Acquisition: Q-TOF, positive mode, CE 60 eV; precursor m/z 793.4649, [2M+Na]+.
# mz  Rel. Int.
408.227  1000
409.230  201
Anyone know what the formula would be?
C22H31N3O3
